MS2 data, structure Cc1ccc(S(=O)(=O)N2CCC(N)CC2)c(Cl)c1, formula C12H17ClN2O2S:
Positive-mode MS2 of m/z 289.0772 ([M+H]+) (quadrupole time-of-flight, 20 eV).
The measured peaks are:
125.016 4
188.978 43
218.004 85
272.051 100
289.078 25
